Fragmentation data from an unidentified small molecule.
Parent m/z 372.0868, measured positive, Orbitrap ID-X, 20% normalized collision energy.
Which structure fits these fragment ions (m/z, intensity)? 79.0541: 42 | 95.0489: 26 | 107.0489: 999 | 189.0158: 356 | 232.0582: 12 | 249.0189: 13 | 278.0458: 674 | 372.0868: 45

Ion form [M+H]+; neutral M computed as 372.0868 - 1.0073 = 371.0795.
Taking C17H16F3NO3S from the 67 candidates at 5 ppm (-2.1 ppm error, RDBE 9).
Identify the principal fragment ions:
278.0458 C11H11F3NO2S+, loss of C6H6O
189.0158 C8H4F3O2+, loss of C9H13NOS
107.0489 C7H7O+, loss of C10H10F3NO2S
79.0541 C6H7+, loss of C11H10F3NO3S
These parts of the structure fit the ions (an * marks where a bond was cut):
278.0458 *CN(CCS*)C(=O)c1cccc(OC(F)(F)F)c1
189.0158 *C(=O)c1cccc(OC(F)(F)F)c1
107.0489 *CCC(*)c1ccco1
79.0541 *c1cccc(*)c1
The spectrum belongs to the C17H16F3NO3S compound O=C(c1cccc(OC(F)(F)F)c1)N1CCSC(c2ccco2)CC1.
